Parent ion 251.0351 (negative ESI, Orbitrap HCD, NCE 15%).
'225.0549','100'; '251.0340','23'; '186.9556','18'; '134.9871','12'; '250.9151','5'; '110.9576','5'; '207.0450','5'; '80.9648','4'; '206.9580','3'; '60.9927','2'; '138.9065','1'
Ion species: [M-H]-. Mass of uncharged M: 252.0423. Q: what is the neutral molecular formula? C15H8O4.
